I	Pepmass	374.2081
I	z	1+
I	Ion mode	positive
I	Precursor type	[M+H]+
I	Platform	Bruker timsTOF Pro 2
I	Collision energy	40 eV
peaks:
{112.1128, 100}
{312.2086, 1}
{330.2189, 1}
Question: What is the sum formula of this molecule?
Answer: C20H27N3O4
Question: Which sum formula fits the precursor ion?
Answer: C20H28N3O4+
Question: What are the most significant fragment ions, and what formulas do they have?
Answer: 112.1128 C7H14N+
Question: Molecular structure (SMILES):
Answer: O=C(CN1CCCCCC1)Nc1cccc(NC(=O)C2(C(=O)O)CCC2)c1
Question: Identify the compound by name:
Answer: 1-({3-[2-(azepan-1-yl)acetamido]phenyl}carbamoyl)cyclobutane-1-carboxylic acid
